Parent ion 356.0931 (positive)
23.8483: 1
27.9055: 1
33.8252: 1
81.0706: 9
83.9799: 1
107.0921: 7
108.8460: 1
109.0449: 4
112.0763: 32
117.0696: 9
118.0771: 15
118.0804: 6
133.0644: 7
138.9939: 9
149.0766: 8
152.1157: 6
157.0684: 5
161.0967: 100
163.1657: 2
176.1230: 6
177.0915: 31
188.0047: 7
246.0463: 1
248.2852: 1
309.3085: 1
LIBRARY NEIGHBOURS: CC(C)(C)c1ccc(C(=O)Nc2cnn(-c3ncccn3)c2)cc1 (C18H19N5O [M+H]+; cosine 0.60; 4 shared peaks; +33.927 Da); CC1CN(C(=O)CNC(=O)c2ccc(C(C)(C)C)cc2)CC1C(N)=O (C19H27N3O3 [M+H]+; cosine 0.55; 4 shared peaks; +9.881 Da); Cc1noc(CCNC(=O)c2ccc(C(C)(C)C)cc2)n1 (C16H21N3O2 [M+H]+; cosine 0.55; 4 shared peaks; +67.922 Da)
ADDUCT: [M+H]+
CANDIDATE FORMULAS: C17H16F3NO2S (+1.2 ppm), C13H20Cl2FN3O3 (-2.1 ppm), C9H21ClF3N5S2 (-5.8 ppm), C8H15F5N5O3P (+7.2 ppm); 111 CHNOPSFCl formulas within 10 ppm
FORMULA: C17H16F3NO2S
PRECURSOR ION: C17H17F3NO2S+
FRAGMENTS: 118.0771 C9H10+; 117.0696 C9H9+
RDBE: 9
SMILES: O=S(=O)(NCC1Cc2ccccc21)c1ccc(CC(F)(F)F)cc1
INSTRUMENT: Bruker timsTOF Pro 2
COLLISION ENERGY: 40 eV
CCS: 188.2
